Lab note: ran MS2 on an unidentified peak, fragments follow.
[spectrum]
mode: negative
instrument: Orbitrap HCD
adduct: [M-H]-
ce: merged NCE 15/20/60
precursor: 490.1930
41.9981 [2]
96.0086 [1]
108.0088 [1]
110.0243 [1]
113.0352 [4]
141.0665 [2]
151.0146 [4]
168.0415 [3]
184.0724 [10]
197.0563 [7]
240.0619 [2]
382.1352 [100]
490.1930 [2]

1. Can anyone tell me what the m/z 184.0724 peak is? C7H10N3O3-
2. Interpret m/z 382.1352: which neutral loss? C7H8O
3. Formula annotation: C22H29N5O8
4. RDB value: 11
5. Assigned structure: CCOC(=O)C=CC(=O)N(CC(N)=O)NC(=O)C(C)NC(=O)C(C)NC(=O)OCc1ccccc1
